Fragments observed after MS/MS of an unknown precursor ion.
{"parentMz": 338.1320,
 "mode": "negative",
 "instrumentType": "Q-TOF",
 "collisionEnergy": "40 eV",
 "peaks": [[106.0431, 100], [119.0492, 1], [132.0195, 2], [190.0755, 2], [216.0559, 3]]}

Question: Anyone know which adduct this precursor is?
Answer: [M-H]-
Question: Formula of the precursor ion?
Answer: C19H17FN3O2-
Question: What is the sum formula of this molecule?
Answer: C19H18FN3O2
Question: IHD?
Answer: 12
Question: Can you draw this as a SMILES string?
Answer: COc1ccc(CC(=O)Nc2c(-c3ccc(F)cc3)ncn2C)cc1
Question: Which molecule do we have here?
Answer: N-[4-(4-fluorophenyl)-1-methyl-1H-imidazol-5-yl]-2-(4-methoxyphenyl)acetamide
